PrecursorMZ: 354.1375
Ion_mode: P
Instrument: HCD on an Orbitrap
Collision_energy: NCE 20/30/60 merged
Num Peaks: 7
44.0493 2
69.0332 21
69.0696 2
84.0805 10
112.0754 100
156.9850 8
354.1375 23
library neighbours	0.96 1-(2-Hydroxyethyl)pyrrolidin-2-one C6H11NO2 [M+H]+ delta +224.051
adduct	[M+H]+
formula	C17H21ClFN3O2
smiles	O=C1CCCN1CCN1CCN(C(=O)c2ccc(Cl)cc2F)CC1
